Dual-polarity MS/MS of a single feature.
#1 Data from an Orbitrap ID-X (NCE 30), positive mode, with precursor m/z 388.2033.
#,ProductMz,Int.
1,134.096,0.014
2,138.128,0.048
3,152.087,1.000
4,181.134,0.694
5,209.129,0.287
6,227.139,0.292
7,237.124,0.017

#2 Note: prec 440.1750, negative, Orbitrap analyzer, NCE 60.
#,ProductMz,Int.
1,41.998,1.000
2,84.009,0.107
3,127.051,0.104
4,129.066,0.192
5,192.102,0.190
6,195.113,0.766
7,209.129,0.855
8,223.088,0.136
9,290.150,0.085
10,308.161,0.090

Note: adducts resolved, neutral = 405.2066 from 388.2033 as [M+H-H2O]+; 405.2056 from 440.1750 as [M+Cl]-.
Give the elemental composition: C21H28FN3O4
Main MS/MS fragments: from the [M+H-H2O]+ precursor, 209.129 C11H17N2O2+; 181.134 C10H17N2O+; 152.087 C9H11FN+; 138.128 C9H16N+
Resolved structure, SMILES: O=C1NC2(CC(C)CC(C)C2)C(=O)N1CC(=O)NC(C)C(O)c1ccc(F)cc1
